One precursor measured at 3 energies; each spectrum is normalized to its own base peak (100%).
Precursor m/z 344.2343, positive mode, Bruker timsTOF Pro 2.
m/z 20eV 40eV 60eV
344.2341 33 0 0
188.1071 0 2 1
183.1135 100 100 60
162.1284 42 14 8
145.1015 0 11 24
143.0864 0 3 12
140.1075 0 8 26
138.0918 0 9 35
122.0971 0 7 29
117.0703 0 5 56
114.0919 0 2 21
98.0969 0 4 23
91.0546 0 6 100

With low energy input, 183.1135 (C9H15N2O2+) is the prominent product ion; with high energy input, 91.0546 (C7H7+) is.
adduct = [M+H]+
fragments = 183.1135 C9H15N2O2+; 162.1284 C11H16N+; 145.1015 C11H13+; 143.0864 C11H11+; 140.1075 C8H14NO+; 138.0918 C8H12NO+; 122.0971 C8H12N+; 117.0703 C9H9+
formula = C20H29N3O2
name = 3-benzyl-N-({hexahydro-1H-pyrrolo[2,1-c][1,4]oxazin-3-yl}methyl)pyrrolidine-1-carboxamide
smiles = O=C(NCC1CN2CCCC2CO1)N1CCC(Cc2ccccc2)C1
